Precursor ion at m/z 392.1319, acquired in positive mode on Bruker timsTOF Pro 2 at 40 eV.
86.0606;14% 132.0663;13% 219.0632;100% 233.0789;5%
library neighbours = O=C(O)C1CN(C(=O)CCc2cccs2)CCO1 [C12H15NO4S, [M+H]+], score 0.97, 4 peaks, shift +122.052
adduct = [M+H]+
neutral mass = 391.1243
candidate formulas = C17H20F3NO6 (+0.9 ppm), C19H20F2N3O2P (-3.8 ppm), C17H24Cl2FN3O2 (+4.3 ppm), C13H31ClN3O2PS2 (-9.6 ppm); 129 CHNOPSFCl formulas within 10 ppm
formula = C17H20F3NO6
fragments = 219.0632 C10H10F3O2+, 132.0663 C5H10NO3+, 86.0606 C4H8NO+
groups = carboxylic acid, amide, methoxy, benzene ring, morpholine, trifluoromethyl
smiles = COc1cc(CCC(=O)N2CCOC(C(=O)O)C2)ccc1OCC(F)(F)F
name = 4-{3-[3-methoxy-4-(2,2,2-trifluoroethoxy)phenyl]propanoyl}morpholine-2-carboxylic acid
